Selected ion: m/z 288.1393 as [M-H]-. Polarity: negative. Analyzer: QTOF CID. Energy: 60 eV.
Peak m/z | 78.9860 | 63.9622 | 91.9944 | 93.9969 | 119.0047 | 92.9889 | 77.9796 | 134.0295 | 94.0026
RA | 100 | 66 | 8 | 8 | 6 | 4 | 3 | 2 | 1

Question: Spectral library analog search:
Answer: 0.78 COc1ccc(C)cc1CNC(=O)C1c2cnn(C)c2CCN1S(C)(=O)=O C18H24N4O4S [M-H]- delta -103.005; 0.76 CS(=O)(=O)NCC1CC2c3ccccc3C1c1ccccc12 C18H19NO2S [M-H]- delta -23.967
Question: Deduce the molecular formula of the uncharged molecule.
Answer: C12H23N3O3S
Question: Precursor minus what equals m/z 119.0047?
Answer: C9H17N2O
Question: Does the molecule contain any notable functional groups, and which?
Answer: sulfonamide; urea; piperidine
Question: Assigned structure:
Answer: CC1CCN(C(=O)NCCS(=O)(=O)NC2CC2)CC1
Question: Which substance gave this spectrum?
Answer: N-[2-(cyclopropylsulfamoyl)ethyl]-4-methylpiperidine-1-carboxamide
